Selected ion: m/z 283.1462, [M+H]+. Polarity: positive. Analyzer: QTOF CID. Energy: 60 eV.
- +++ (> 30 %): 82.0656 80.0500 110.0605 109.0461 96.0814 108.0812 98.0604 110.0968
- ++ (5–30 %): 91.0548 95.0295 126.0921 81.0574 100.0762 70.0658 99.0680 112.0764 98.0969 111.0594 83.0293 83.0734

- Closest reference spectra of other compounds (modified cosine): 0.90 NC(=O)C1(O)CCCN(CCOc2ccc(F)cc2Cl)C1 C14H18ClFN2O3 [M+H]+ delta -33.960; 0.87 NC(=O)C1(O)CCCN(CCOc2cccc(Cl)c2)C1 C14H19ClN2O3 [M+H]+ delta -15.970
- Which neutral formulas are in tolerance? C15H23O3P (+1.6 ppm), C14H19FN2O3 (+3.4 ppm), C11H24Cl2N4 (+4.0 ppm), C22H18 (-6.8 ppm); 24 CHNOPSFCl formulas within 10 ppm
- Best-fit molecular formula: C14H19FN2O3
- Annotate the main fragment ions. 110.0968 C7H12N+; 110.0605 C6H8NO+; 109.0461 C7H6F+; 108.0812 C7H10N+; 98.0604 C5H8NO+; 96.0814 C6H10N+; 82.0656 C5H8N+; 80.0500 C5H6N+
- Informative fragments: 109.0461 = fluorobenzyl
- Proposed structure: O=C(N)C1(O)CCCN(CCOc2ccccc2F)C1
- What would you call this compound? 1-[2-(2-fluorophenoxy)ethyl]-3-hydroxypiperidine-3-carboxamide
